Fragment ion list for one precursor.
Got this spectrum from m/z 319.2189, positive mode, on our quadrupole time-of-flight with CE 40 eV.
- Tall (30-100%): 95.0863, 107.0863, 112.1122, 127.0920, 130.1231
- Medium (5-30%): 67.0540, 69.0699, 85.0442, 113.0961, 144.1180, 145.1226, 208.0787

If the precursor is [M+H]+, then M = 319.2189 - 1.0073 = 318.2116 Da.
Taking C16H28F2N2O2 from the 14 candidates at 10 ppm (-0.8 ppm error, RDBE 3).
So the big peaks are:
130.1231 C7H16NO+, loss of C9H13F2NO
127.0920 C8H12F+, loss of C8H17FN2O2
112.1122 C7H14N+, loss of C9H15F2NO2
95.0863 C7H11+, loss of C9H18F2N2O2
85.0442 C5H6F+, loss of C11H23FN2O2
69.0699 C5H9+, loss of C11H20F2N2O2
67.0540 C5H7+, loss of C11H22F2N2O2
Explained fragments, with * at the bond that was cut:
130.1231 *NCC1CC(C)OC1C
All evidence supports C16H28F2N2O2 with the connectivity CC1CC(CNC(=O)NC(C)C2CCC(F)(F)CC2)C(C)O1.
